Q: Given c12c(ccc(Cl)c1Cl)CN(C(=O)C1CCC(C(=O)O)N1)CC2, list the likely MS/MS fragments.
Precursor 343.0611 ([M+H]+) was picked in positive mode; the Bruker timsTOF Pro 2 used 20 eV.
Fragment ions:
| m/z | rel. int. |
|---|---|
| 68.0505 | 46 |
| 114.0557 | 882 |
| 202.0194 | 721 |
| 297.0561 | 999 |
| 343.0622 | 637 |
